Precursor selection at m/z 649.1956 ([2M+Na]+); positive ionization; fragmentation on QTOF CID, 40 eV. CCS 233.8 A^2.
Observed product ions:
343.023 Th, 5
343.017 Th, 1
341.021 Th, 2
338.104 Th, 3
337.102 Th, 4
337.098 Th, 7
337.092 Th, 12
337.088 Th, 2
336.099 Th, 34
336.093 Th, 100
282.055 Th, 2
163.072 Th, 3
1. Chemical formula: C14H14F3N3O2
